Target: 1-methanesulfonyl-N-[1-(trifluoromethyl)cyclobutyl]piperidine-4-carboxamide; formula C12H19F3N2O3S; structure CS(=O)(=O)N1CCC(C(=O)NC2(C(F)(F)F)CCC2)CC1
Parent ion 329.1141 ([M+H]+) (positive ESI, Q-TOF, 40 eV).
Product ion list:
{"mzs": [77.0207, 82.0657, 83.0304, 83.0731, 84.0813, 108.0118, 138.0923, 140.0709, 162.0586, 206.0837, 235.1068],
 "intensities": [2, 12, 3, 7, 94, 46, 4, 5, 100, 3, 3],
 "ion": ["C3H3F2+", "C5H8N+", "", "C5H9N+", "C5H10N+", "C2H6NO2S+", "", "", "C6H12NO2S+", "", ""]}
